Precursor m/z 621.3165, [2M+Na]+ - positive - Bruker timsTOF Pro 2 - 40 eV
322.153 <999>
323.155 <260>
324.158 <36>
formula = C17H21N3O2
fragments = 322.153 C17H21N3NaO2+
